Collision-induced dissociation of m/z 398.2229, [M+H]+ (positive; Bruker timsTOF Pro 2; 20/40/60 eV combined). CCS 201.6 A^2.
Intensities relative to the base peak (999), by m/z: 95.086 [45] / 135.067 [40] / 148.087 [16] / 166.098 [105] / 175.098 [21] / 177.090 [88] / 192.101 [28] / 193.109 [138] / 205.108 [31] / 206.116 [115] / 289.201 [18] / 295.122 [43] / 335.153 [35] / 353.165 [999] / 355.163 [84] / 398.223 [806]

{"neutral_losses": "C2H7N (dimethylamine or ethylamine) to 353.165", "formula": "C18H31N5O3S", "smiles": "CN(C)CC1CC(O)CN1c1cc(NCC2(C)CCS(=O)(=O)CC2)ncn1"}
